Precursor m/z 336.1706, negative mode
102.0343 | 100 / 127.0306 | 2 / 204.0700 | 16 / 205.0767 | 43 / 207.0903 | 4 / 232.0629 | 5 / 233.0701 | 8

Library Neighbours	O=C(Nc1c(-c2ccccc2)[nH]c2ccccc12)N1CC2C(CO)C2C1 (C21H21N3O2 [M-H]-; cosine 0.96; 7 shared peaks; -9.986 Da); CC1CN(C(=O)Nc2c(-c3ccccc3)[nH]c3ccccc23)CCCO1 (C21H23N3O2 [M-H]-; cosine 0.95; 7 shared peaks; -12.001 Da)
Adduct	[M-H]-
Formula	C20H23N3O2
Smiles	C(O)C(C)N(CC)C(=O)Nc1c(-c2ccccc2)[nH]c2ccccc12
Instrument	Bruker timsTOF Pro 2
Collision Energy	60 eV
Ccs	197.6
